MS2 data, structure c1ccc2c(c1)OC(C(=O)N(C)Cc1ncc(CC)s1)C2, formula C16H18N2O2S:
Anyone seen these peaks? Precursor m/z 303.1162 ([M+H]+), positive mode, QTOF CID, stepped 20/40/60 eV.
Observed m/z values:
126.0377 : 100 C6H8NS+, 99.0264 : 26,
303.1172 : 20 C16H19N2O2S+, 91.0544 : 12 C7H7+,
119.0502 : 4 C8H7O+, 65.0394 : 4 C5H5+
Ion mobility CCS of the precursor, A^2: 170.5
